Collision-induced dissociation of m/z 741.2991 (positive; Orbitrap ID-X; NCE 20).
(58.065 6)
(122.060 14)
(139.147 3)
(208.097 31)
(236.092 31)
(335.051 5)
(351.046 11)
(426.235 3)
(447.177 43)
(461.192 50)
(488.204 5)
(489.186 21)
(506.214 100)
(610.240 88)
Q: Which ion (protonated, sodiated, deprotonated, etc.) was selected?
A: [M+H]+
Q: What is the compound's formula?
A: C37H48N4O8S2
Q: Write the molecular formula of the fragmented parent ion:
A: C37H49N4O8S2+
Q: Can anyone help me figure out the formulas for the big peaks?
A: 610.240 C32H40N3O5S2+; 506.214 C25H36N3O4S2+; 461.192 C24H33N2O3S2+
Q: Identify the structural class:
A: Carboxylic acids and derivatives / Amino acids, peptides, and analogues
Q: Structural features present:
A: carboxylic acid, amide, phenol, aniline nitrogen, sulfonamide, thioether, benzene ring
Q: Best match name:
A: Odevixibat
Q: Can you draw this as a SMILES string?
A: CCCCC1(CCCC)CN(c2ccccc2)c2cc(SC)c(OCC(=O)NC(C(=O)NC(CC)C(=O)O)c3ccc(O)cc3)cc2S(=O)(=O)N1
